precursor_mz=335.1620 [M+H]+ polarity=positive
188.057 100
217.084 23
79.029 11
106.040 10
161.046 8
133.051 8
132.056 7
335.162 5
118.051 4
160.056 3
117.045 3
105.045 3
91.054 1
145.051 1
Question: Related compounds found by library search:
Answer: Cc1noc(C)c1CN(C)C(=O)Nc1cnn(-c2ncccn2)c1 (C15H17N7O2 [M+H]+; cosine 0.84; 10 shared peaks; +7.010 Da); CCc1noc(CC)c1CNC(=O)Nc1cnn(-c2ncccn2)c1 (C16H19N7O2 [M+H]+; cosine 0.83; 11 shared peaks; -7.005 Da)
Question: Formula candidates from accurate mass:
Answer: C18H18N6O (+1.5 ppm), C17H23ClN4O (-3.9 ppm), C8H24F2N8S2 (+4.1 ppm), C20H24F2S (-5.8 ppm), C12H23ClN6O3 (+8.1 ppm); 49 CHNOPSFCl formulas within 10 ppm
Question: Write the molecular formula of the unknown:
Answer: C18H18N6O
Question: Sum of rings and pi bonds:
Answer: 13
Question: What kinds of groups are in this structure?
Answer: urea, benzene ring, pyrazole, pyrimidine
Question: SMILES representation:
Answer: CC1CN(C(=O)Nc2cnn(-c3ncccn3)c2)C1c1ccccc1
Question: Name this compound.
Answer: 3-methyl-2-phenyl-N-[1-(pyrimidin-2-yl)-1H-pyrazol-4-yl]azetidine-1-carboxamide
Question: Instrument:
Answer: Bruker timsTOF Pro 2
Question: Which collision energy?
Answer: stepped 20/40/60 eV
Question: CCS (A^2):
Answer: 183.7
